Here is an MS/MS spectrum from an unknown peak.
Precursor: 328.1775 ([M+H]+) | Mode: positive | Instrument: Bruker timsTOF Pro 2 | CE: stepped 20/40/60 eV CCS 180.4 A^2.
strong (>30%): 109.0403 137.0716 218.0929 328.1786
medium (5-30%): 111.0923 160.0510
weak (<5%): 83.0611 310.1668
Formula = C17H21N5O2
Smiles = CCn1nc(C)cc1C(=O)Nc1nc2ccccc2n1CCOC
